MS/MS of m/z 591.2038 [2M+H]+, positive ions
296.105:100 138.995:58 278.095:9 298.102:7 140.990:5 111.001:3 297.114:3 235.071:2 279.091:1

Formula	C15H18ClNO3
Smiles	O=C(O)CCC1CCCN(C(=O)c2ccc(Cl)cc2)C1
Instrument	Bruker timsTOF Pro 2
Collision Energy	stepped 20/40/60 eV
Ccs	227.8
